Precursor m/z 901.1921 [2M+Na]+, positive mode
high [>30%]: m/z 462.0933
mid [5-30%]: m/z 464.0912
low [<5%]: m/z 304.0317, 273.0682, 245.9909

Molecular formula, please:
C22H21N3O3S2
Elemental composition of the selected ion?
C44H42N6NaO6S4+
Instrument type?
Bruker timsTOF Pro 2
CE:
stepped 20/40/60 eV
CCS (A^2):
284.0
